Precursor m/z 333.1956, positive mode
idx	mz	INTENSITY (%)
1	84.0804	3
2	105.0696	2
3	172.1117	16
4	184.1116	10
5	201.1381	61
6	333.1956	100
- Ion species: [M+H]+
- Formula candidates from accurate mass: C14H28N4O3S (+0.3 ppm), C14H25F5N2O (-1.1 ppm), C22H24N2O (-1.6 ppm), C16H29ClF4 (-3.2 ppm); 11 CHNOPSFCl formulas within 5 ppm
- Formula: C22H24N2O
- Interpreted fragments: 201.1381 C13H17N2+; 184.1116 C13H14N+; 172.1117 C12H14N+
- Equivalents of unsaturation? 12
- What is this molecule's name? 1-(1-ETHYL-1,3,4,6-TETRAHYDRO-5H-AZEPINO[5,4,3-CD]INDOL-5-YL)-2-(2-METHYLPHENYL)-1-ETHANONE
- Give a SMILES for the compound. CCn1cc2c3c(cccc31)CN(C(=O)Cc1ccccc1C)CC2
- Instrument: Orbitrap ID-X
- Energy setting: NCE 20%
